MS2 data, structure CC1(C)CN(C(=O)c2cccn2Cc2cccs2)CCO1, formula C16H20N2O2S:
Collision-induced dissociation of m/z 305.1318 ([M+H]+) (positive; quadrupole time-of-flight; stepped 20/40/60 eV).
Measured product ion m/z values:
(97.0114, 100) = C5H5S+
(99.0076, 5)
(108.0452, 2) = C6H6NO+
(142.0870, 7) = C7H12NO2+
(190.0328, 11) = C10H8NOS+
(221.1288, 4) = C12H17N2O2+
(305.1320, 8) = C16H21N2O2S+
CCS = 167.3
